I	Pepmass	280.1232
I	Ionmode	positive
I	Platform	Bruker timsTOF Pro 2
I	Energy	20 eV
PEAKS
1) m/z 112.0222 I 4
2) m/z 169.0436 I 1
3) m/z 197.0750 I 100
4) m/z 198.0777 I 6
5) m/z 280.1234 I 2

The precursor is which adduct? [M+H]+
Formula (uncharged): C12H17N5OS
Mass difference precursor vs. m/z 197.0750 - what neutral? C3H5N3
Rings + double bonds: 7
Identify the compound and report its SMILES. Cc1nc(CN2CCOCC2c2ncnn2C)cs1
Q: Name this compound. 4-[(2-methyl-1,3-thiazol-4-yl)methyl]-3-(1-methyl-1H-1,2,4-triazol-5-yl)morpholine
